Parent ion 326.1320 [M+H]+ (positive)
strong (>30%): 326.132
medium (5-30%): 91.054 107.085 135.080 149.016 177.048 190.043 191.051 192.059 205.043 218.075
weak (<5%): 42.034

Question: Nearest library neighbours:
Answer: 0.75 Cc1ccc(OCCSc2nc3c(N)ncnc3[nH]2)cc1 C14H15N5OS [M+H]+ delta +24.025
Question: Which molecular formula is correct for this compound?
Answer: C18H19N3OS
Question: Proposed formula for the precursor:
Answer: C18H20N3OS+
Question: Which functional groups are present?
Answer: thioether, benzene ring
Question: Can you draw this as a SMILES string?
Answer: Cc1ccccc1OCCSc1nnc(C)n1-c1ccccc1
Question: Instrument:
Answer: Orbitrap ID-X
Question: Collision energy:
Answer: NCE 20/30/45/60 merged
